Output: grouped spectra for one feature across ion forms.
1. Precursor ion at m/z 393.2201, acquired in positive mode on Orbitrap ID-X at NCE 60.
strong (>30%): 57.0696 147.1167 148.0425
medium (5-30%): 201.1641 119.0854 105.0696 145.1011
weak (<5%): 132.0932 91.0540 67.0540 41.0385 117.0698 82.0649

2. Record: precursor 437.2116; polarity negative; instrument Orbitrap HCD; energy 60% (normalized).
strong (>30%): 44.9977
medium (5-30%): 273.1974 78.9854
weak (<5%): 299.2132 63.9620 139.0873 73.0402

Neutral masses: 392.2128 from 393.2201 as [M+H]+; 392.2134 from 437.2116 as [M+HCOO]-.
Formula: C21H32N2O3S
Fragments: from the [M+HCOO]- precursor, 273.1974 C17H25N2O-, 78.9854 CH3O2S-
Name: N-[1-(4-tert-butylphenyl)cyclopentyl]-2-(1,1-dioxo-1lambda6-thiomorpholin-4-yl)acetamide
Smiles: CC(C)(C)c1ccc(C2(NC(=O)CN3CCS(=O)(=O)CC3)CCCC2)cc1
